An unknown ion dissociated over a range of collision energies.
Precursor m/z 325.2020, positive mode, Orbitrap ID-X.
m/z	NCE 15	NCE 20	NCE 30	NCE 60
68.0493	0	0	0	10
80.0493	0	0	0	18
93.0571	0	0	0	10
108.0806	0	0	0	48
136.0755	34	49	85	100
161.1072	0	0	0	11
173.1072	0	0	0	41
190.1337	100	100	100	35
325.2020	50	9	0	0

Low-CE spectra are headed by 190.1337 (C11H16N3+); high-CE spectra are headed by 136.0755 (C8H10NO+).
{"adduct": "[M+H]+", "fragments": "190.1337 C11H16N3+; 173.1072 C11H13N2+; 161.1072 C10H13N2+; 136.0755 C8H10NO+; 108.0806 C7H10N+; 80.0493 C5H6N+; 68.0493 C4H6N+", "formula": "C19H24N4O", "smiles": "CC(C)c1[nH]ccc1C(=O)N1Cc2ncccc2N2CCCC2C1"}
